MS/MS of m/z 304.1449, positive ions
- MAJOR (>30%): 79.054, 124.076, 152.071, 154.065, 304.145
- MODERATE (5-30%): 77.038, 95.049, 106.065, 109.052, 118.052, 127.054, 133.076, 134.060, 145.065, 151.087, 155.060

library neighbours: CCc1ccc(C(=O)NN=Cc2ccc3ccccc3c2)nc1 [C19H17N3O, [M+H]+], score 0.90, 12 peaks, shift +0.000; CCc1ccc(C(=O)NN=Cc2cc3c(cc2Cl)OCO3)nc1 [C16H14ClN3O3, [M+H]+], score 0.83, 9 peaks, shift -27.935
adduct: [M+H]+
neutral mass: 303.1372
candidate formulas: C13H22ClF4N (-0.2 ppm), C19H17N3O (+1.5 ppm), C16H18FN3O2 (-2.2 ppm), C10H23ClFN3O4 (+5.0 ppm); 15 CHNOPSFCl formulas within 5 ppm
formula: C19H17N3O
fragments: 154.065 C11H8N+; 151.087 C8H11N2O+; 134.060 C8H8NO+; 133.076 C8H9N2+; 127.054 C10H7+; 118.052 C7H6N2+; 106.065 C7H8N+; 77.038 C6H5+
smiles: CCc1ccc(C(=O)NN=Cc2cccc3ccccc23)nc1
instrument: Orbitrap ID-X, MSn scans merged into one pseudo-MS2
collision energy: stepped or merged NCE 20/30/40/60
